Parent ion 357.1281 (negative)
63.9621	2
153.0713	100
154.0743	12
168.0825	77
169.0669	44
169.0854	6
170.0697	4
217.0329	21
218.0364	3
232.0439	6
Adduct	[M-H]-
Neutral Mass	358.1351
Formula	C19H22N2O3S
Name	2-{[1,1'-biphenyl]-4-sulfonamido}cyclohexane-1-carboxamide
Smiles	NC(=O)C1CCCCC1NS(=O)(=O)c1ccc(-c2ccccc2)cc1
Instrument	Bruker timsTOF Pro 2
Collision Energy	60 eV
Ccs	190.7
